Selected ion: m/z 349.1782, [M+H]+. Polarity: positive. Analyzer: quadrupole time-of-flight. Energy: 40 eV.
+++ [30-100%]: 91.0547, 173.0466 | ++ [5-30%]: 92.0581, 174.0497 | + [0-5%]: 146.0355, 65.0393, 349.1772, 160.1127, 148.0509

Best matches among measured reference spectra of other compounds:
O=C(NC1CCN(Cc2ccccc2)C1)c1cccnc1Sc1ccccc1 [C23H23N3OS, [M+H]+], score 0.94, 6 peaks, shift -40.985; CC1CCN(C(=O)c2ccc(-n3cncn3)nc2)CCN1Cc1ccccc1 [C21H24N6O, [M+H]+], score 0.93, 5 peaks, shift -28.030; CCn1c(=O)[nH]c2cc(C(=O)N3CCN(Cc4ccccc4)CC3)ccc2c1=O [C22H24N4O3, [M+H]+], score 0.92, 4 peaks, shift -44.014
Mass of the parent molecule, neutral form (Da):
348.1699
Elemental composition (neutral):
C19H20N6O
Anyone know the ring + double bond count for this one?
13
Structure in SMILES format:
O=C(NC1CCN(Cc2ccccc2)C1)c1cccnc1-n1cncn1
What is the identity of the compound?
N-(1-benzylpyrrolidin-3-yl)-2-(1H-1,2,4-triazol-1-yl)pyridine-3-carboxamide
